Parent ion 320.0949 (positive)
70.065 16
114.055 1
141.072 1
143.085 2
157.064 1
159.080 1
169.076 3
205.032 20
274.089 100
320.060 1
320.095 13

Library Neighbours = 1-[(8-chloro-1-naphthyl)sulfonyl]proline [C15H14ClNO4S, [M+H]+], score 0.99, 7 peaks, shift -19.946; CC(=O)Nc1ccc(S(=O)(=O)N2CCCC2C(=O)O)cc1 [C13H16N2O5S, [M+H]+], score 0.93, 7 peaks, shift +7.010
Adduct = [M+H]+
Candidate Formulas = C16H17NO4S (-0.6 ppm), C11H24Cl2NO3P (+1.7 ppm), C17H10FN5O (+2.1 ppm), C9H23ClN3O3PS (-3.1 ppm), C17H18FNS2 (+3.6 ppm); 31 CHNOPSFCl formulas within 5 ppm
Formula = C16H17NO4S
Fragments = 274.089 C15H16NO2S+; 205.032 C11H9O2S+; 70.065 C4H8N+
Neutral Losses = CH2O2 (formic acid (or H2O + CO)) to 274.089
Smiles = Cc1ccc(S(=O)(=O)N2CCCC2C(=O)O)c2ccccc12
Instrument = Orbitrap ID-X
Collision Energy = NCE 15%
